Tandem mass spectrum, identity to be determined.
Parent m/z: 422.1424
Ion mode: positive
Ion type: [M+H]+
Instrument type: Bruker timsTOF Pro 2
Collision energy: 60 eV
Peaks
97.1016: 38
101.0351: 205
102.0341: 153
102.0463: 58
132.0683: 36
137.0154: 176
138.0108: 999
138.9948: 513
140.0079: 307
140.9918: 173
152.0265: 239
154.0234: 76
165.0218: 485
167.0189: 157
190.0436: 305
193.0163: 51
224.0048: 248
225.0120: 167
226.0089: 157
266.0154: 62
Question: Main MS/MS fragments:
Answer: 266.0154 C11H9ClN3OS+, 224.0048 C9H7ClN3S+, 190.0436 C9H8N3S+, 132.0683 C8H8N2+, 101.0351 C3H5N2O2+, 97.1016 C7H13+
Question: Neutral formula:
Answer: C19H24ClN5O2S
Question: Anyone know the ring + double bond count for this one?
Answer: 10
Question: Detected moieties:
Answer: amide; urea; thioether; benzene ring; aryl chloride
Question: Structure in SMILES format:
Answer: CC1CCCCC1NC(=O)NC(=O)CSc1nnc(-c2ccccc2Cl)n1C
